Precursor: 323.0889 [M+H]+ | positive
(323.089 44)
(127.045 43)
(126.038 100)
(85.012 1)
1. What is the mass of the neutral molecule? 322.0810
2. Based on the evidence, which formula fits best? C15H18N2O2S2
3. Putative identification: N-{4-[(2,4-dimethyl-1,3-thiazol-5-yl)methoxy]phenyl}-2-(methylsulfanyl)acetamide
4. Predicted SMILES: c1(NC(=O)CSC)ccc(OCc2sc(C)nc2C)cc1
5. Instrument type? Bruker timsTOF Pro 2
6. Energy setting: 20 eV
7. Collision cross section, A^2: 175.6
